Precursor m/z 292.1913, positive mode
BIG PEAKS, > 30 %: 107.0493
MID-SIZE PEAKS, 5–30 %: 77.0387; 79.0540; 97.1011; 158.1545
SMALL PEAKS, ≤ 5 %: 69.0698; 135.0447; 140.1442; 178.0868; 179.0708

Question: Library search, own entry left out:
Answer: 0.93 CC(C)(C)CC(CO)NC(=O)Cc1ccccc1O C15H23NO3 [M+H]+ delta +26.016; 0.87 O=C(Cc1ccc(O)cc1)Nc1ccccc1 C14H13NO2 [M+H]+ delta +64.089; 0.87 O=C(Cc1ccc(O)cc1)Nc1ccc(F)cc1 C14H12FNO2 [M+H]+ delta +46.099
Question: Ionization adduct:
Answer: [M+H]+
Question: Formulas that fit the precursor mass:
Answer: C14H26FNO4 (-1.9 ppm), C17H25NO3 (+2.0 ppm), C15H27F2NS (+2.7 ppm); 9 CHNOPSFCl formulas within 10 ppm
Question: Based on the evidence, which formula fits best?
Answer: C17H25NO3
Question: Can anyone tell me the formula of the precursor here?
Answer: C17H26NO3+
Question: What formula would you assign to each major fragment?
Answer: 158.1545 C9H20NO+; 107.0493 C7H7O+; 97.1011 C7H13+
Question: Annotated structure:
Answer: O=C(Cc1ccccc1O)N(CCO)CC1CCCCC1
Question: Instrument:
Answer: Bruker timsTOF Pro 2
Question: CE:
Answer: 40 eV
Question: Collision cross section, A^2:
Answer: 170.7
